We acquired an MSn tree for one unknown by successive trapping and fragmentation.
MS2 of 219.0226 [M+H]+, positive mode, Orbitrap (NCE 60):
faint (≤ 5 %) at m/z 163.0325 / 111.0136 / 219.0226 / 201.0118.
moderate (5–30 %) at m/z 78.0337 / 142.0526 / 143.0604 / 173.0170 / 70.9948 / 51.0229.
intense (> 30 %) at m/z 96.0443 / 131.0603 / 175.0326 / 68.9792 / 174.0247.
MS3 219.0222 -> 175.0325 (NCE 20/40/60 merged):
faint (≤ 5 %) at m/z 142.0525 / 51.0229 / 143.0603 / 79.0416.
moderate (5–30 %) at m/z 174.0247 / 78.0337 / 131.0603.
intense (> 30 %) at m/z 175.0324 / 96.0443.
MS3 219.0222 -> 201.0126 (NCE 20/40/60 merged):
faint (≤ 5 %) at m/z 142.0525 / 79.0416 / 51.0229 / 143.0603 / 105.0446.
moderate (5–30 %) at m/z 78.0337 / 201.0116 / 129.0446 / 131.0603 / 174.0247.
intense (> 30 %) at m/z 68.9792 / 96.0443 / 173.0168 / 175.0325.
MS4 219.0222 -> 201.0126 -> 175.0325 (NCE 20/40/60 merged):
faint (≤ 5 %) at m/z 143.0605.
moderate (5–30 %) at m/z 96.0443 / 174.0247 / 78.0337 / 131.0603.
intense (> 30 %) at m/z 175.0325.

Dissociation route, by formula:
C10H7N2O2S+ -(CO2)-> C9H7N2S+
C10H7N2O2S+ -(H2O)-> C10H5N2OS+
Q: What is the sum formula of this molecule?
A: C10H6N2O2S
Q: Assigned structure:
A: O=C(O)c1cc2c(nc3ccccn32)s1
